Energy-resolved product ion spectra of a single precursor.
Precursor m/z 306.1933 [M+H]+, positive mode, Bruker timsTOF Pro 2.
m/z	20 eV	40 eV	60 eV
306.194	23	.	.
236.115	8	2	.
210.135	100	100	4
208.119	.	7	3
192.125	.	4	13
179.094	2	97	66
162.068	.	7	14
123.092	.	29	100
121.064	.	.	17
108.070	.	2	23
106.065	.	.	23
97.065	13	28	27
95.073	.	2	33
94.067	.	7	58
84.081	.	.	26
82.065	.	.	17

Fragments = 210.135 C9H16N5O+; 192.125 C9H14N5+; 179.094 C8H11N4O+; 162.068 C8H8N3O+; 121.064 C8H9O+; 108.070 C6H8N2+; 106.065 C7H8N+; 97.065 C6H9O+
Formula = C15H23N5O2
Smiles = CNC(=O)c1nc(C2CCN(C(=O)C3CC3(C)C)CC2)n[nH]1
